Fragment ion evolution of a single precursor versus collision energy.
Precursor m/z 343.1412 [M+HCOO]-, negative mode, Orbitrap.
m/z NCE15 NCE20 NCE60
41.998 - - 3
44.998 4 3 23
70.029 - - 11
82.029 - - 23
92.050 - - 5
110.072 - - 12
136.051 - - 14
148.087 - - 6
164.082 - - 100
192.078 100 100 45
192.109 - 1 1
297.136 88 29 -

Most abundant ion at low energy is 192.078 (C9H10N3O2-); at high energy it is 164.082 (C8H10N3O-).
Determine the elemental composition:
C16H18N4O2
Canonical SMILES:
Cc1n[nH]c(C)c1NC(=O)C1CC(=O)N(c2ccccc2)C1
